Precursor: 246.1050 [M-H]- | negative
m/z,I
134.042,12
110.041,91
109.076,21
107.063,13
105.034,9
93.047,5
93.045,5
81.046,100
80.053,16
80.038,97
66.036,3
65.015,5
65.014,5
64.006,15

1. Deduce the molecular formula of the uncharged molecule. C13H14FN3O
2. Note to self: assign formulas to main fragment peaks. 110.041 C6H5FN-, 81.046 C4H5N2-, 80.038 C4H4N2-
3. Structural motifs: amide, benzene ring, pyrazole, aryl fluoride
4. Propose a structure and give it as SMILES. CCCc1cc(C(=O)Nc2ccc(F)cc2)[nH]n1
5. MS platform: Bruker timsTOF Pro 2
6. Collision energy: 60 eV
7. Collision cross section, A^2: 159.4
